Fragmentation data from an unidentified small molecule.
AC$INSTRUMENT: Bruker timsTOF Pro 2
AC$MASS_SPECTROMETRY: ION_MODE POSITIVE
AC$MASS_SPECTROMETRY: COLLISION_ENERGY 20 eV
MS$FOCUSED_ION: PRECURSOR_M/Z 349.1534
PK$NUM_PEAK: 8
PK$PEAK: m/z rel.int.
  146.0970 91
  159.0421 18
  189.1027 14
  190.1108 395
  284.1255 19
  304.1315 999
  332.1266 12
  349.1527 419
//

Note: [M+H]+ assumed; M = 349.1534 - 1.0073 = 348.1461 Da.
Taking C19H19F3N2O from the 65 candidates at 10 ppm (+3.4 ppm error, RDBE 10).
Which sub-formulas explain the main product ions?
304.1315 C18H17F3N+, loss of formamide (or NH3 + CO) (CH3NO)
190.1108 C11H14N2O+, loss of C8H6F3
146.0970 C10H12N+, loss of C9H8F3NO
Fragments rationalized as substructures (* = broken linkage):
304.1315 *C1CC(C)N(Cc2ccccc2C(F)(F)F)c2ccccc21
190.1108 *N1c2ccccc2C(C(N)=O)CC1C
146.0970 *C1CC(C)N(*)c2ccccc21
What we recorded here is 2-methyl-1-{[2-(trifluoromethyl)phenyl]methyl}-1,2,3,4-tetrahydroquinoline-4-carboxamide, with formula C19H19F3N2O and SMILES CC1CC(C(N)=O)c2ccccc2N1Cc1ccccc1C(F)(F)F.
